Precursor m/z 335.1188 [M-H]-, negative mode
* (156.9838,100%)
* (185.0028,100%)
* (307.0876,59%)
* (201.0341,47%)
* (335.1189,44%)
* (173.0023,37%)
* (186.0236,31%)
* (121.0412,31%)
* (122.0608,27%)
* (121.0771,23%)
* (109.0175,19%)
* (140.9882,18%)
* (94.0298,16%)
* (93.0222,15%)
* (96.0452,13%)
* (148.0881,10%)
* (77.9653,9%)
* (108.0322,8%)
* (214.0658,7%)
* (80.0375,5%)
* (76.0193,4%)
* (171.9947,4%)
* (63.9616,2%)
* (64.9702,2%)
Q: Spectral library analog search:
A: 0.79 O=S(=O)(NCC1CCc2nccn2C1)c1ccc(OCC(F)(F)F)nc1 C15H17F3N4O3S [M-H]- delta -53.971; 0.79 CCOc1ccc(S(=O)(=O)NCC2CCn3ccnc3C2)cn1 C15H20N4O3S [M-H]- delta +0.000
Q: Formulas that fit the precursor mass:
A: C15H20N4O3S (+1.4 ppm), C14H22ClFN2O4 (+2.6 ppm), C13H25N2O4PS (-3.5 ppm), C14H25ClN2O3S (-4.1 ppm), C10H24ClF2N4O2P (-9.7 ppm); 64 CHNOPSFCl formulas within 10 ppm
Q: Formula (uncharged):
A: C15H20N4O3S
Q: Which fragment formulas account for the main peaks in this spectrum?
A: 307.0876 C13H15N4O3S-, 201.0341 C7H9N2O3S-, 186.0236 C7H8NO3S-, 185.0028 C6H5N2O3S-, 173.0023 C5H5N2O3S-, 122.0608 C7H8NO-, 121.0771 C7H9N2-, 94.0298 C5H4NO-
Q: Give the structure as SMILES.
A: CCOc1ccc(S(=O)(=O)NCC2CCc3nccn3C2)cn1
Q: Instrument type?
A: Bruker timsTOF Pro 2
Q: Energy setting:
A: 40 eV
Q: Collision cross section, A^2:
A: 185.0
